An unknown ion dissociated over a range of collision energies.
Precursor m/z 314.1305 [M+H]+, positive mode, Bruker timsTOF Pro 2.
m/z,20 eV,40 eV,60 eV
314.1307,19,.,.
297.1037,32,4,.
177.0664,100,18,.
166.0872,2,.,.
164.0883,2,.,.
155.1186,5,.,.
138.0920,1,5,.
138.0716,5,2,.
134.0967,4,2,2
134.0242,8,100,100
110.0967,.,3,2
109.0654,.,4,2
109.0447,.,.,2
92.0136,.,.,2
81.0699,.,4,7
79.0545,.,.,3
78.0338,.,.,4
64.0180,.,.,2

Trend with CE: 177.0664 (C9H9N2O2+) dominant early, 134.0242 (C7H4NO2+) dominant late.
FRAGMENTS: 297.1037 C17H14FN2O2+; 177.0664 C9H9N2O2+; 134.0242 C7H4NO2+
FORMULA: C17H16FN3O2
SMILES: Cc1oc(C#N)cc1C(=O)N1CCNC(c2cccc(F)c2)C1
NAME: 4-[3-(3-fluorophenyl)piperazine-1-carbonyl]-5-methylfuran-2-carbonitrile
